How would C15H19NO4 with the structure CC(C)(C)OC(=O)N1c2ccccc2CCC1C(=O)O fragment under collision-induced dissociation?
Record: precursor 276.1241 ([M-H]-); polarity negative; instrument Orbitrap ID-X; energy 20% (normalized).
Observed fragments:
73.065	12	C4H9O-
130.065	100	C9H8N-
144.045	5	C9H6NO-
146.060	10	C9H8NO-
158.060	33	C10H8NO-
174.055	9	C10H8NO2-
176.071	76	C10H10NO2-
202.050	48	C11H8NO3-
232.133	15	C14H18NO2-
276.123	9	C15H18NO4-
